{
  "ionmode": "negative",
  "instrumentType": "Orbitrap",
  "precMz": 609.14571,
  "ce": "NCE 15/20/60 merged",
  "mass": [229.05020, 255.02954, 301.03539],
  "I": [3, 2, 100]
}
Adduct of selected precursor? [M-H]-. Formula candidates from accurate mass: C27H30O16 (-0.7 ppm), C21H34ClF3N4O7S2 (+3.3 ppm), C32H32ClF5S2 (-4.0 ppm); 505 CHNOPSFCl formulas within 5 ppm. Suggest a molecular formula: C27H30O16. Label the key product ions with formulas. 301.03539 C15H9O7-. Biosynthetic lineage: Shikimates and Phenylpropanoids > Flavonoids > Flavonols. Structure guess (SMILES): CC1OC(Oc2cc(O)c3c(=O)c(O)c(-c4ccc(O)cc4)oc3c2O)C(O)C(OC2OC(CO)C(O)C(O)C2O)C1O. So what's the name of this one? Rhodiosin.
